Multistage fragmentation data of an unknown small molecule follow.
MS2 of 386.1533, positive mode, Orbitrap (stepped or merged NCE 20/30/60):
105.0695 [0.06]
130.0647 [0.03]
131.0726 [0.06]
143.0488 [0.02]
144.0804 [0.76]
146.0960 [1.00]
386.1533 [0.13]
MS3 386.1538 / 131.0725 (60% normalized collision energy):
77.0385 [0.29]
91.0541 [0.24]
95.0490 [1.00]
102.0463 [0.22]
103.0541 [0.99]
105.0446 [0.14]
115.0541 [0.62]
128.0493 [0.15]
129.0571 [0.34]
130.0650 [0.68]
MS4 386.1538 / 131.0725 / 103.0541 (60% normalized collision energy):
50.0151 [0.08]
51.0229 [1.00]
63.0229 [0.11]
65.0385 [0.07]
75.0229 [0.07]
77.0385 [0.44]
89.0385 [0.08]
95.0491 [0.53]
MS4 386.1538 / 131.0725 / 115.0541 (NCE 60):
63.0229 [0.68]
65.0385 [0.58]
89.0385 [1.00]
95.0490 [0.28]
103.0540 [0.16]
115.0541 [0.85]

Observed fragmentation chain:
C20H24N3O3S+, minus C11H15N2O3S gives C9H9N+, minus CH2N gives C8H7+
C20H24N3O3S+, minus C11H15N2O3S gives C9H9N+, minus H2N gives C9H7+
How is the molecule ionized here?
[M+H]+
So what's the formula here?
C20H23N3O3S
Which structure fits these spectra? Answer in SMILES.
CN1Cc2ccccc2C(NC(=O)c2cc3c(c(S(N)(=O)=O)c2)CCC3)C1
